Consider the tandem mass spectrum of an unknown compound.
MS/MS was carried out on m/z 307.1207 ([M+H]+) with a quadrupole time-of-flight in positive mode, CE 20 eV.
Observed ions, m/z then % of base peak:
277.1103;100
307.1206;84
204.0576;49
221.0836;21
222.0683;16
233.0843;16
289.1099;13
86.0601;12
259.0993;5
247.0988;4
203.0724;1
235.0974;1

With [M+H]+ as the ion type, we get M = 307.1207 - 1.0073 = 306.1134.
Mass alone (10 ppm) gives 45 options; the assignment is C14H15FN4O3, error +2.0 ppm, RDBE 9.
Fragment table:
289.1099 C14H14FN4O2+, loss of water (H2O)
277.1103 C13H14FN4O2+, loss of formaldehyde (CH2O)
259.0993 C13H12FN4O+, loss of CH4O2
233.0843 C11H10FN4O+, loss of C3H6O2 (methyl acetate or propionic acid)
221.0836 C10H10FN4O+, loss of C4H6O2
204.0576 C10H7FN3O+, loss of C4H9NO2
86.0601 C4H8NO+, loss of C10H8FN3O2
Formula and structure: C14H15FN4O3; Cc1nc(C(=O)NCC2COCO2)nn1-c1ccc(F)cc1
